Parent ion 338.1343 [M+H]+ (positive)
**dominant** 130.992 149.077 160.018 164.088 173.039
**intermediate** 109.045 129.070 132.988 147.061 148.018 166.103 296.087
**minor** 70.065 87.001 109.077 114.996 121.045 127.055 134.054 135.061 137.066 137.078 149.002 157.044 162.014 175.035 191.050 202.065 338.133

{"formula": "C16H20FN3O2S", "smiles": "CC(C)n1cnc(S(=O)(=O)N2CCC(c3cccc(F)c3)C2)c1", "instrument": "Bruker timsTOF Pro 2", "collision_energy": "40 eV", "ccs": "172.5"}
